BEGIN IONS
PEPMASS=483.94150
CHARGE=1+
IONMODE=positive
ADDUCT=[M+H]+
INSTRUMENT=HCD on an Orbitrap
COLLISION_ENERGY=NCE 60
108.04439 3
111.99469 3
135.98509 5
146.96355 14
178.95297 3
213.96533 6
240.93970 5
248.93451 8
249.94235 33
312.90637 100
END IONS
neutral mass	482.9340
formula	C18H11Cl2N3O3S3
fragments	312.90637 C11H3Cl2N2OS2+; 248.93451 C10H2ClN2S2+; 135.98509 C6H2NOS+; 111.99469 C5H3ClN+
smiles	CS(=O)(=O)c1ccc(NC(=O)c2cc(C#N)c(Sc3c(Cl)cncc3Cl)s2)cc1
